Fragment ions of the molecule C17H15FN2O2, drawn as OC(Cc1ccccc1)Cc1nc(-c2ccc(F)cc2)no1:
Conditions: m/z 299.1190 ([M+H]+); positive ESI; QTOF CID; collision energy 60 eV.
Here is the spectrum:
143.0744 0.06, 137.0518 0.06 [C7H6FN2+], 135.0353 0.07 [C7H4FN2+], 128.0500 0.04, 127.0550 0.15,
122.0409 0.04, 117.0707 0.42, 115.0549 1.00, 103.0549 0.65, 95.0297 0.25 [C6H4F+],
91.0548 0.66 [C7H7+], 83.0296 0.05, 79.0542 0.05 [C6H7+], 77.0387 0.32 [C6H5+], 75.0230 0.06 [C6H3+],
74.0157 0.04
CCS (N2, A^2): 163.0
